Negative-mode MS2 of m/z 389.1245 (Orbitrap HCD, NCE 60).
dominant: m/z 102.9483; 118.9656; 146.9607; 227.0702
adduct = [M-H]-
candidate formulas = C20H22O8 (+0.8 ppm), C15H25F3O6S (-1.6 ppm), C12H25F2N4O4PS (+4.0 ppm); 72 CHNOPSFCl formulas within 5 ppm
formula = C20H22O8
fragments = 227.0702 C14H11O3-
neutral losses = C6H10O5 (an anhydrohexose) to 227.0702
class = Stilbenes / Stilbene glycosides
name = Resveratrol 3-Glucoside
smiles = OCC1OC(Oc2cc(O)cc(C=Cc3ccc(O)cc3)c2)C(O)C(O)C1O
reported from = Vitis vinifera, Picea sitchensis, Picea obovata, Picea koraiensis and others
